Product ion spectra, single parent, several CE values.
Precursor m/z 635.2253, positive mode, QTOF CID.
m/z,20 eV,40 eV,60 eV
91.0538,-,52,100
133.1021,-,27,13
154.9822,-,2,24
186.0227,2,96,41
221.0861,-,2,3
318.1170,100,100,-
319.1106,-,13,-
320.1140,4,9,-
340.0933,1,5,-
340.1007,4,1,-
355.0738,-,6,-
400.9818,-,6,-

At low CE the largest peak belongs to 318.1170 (C17H20NO3S+); by high CE, 91.0538 (C7H7+) is largest.
Which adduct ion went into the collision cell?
[2M+H]+
Peak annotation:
318.1170 C17H20NO3S+, 186.0227 C7H8NO3S+, 133.1021 C10H13+, 91.0538 C7H7+
Molecular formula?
C17H19NO3S
Report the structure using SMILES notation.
CCC(Cc1ccccc1)N(C)C(=O)c1ccc(C(=O)O)s1
